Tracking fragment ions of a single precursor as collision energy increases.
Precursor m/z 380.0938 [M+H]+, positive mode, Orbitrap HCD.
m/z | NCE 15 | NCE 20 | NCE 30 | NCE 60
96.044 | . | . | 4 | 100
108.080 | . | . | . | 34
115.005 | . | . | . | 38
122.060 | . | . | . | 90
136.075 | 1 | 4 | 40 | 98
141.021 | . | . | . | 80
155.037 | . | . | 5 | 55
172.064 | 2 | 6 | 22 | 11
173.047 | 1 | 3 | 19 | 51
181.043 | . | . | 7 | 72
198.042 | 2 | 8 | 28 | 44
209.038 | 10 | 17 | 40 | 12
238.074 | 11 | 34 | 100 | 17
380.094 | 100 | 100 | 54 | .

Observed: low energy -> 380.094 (C16H19ClN5O2S+) base peak; high energy -> 96.044 (C5H6NO+) base peak.
Write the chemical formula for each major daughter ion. 238.074 C11H13ClN3O+, 209.038 C9H9N2O2S+, 198.042 C8H9ClN3O+, 181.043 C8H9N2OS+, 172.064 C7H11ClN3+, 155.037 C7H8ClN2+, 141.021 C6H6ClN2+, 136.075 C8H10NO+. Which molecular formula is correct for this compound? C16H18ClN5O2S. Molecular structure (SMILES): Cc1cnc2n(c1=O)C(CC(=O)N1CC(Cn3cc(Cl)cn3)C1)CS2.
